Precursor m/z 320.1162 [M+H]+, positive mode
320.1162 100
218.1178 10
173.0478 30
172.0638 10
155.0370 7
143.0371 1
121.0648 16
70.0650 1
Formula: C16H18ClN3O2
Precursor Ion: C16H19ClN3O2+
Fragments: 218.1178 C13H16NO2+, 172.0638 C7H11ClN3+, 155.0370 C7H8ClN2+, 121.0648 C8H9O+
Name: 1-{3-[(4-chloro-1H-pyrazol-1-yl)methyl]azetidin-1-yl}-2-(2-methoxyphenyl)ethan-1-one
Smiles: c1(OC)ccccc1CC(=O)N1CC(Cn2cc(Cl)cn2)C1
Instrument: Orbitrap ID-X
Collision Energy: NCE 20
